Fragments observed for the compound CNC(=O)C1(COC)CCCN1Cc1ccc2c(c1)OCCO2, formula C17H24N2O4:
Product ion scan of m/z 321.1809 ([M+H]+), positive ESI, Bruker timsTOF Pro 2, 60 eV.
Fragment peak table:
dominant (> 30 %): 77.0391 [C6H5+], 123.0446 [C7H7O2+], 149.0603 [C9H9O2+]
intermediate (5–30 %): 91.0547 [C7H7+], 93.0703 [C7H9+], 103.0548 [C8H7+], 105.0340 [C7H5O+], 121.0653 [C8H9O+], 131.0498 [C9H7O+]
